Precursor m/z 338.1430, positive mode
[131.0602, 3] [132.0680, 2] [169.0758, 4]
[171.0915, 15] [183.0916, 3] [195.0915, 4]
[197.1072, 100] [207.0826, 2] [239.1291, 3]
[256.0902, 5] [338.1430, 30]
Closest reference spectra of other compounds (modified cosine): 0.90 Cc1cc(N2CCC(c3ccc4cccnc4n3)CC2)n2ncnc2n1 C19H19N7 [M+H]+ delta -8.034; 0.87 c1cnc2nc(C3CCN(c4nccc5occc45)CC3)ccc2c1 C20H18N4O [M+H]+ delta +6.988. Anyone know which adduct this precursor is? [M+H]+. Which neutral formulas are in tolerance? C14H24FNO5S (-0.6 ppm), C10H23N7O2S2 (+0.8 ppm), C9H23Cl2F2N7 (-0.8 ppm), C18H19N5S (-1.2 ppm), C13H22F2N3O3P (-2.9 ppm); 23 CHNOPSFCl formulas within 5 ppm. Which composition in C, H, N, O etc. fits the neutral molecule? C18H19N5S. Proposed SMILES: c1cnc2nc(C3CCN(c4nnc(C5CC5)s4)CC3)ccc2c1. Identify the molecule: 2-[1-(5-cyclopropyl-1,3,4-thiadiazol-2-yl)piperidin-4-yl]-1,8-naphthyridine. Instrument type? Orbitrap ID-X. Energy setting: NCE 45%.
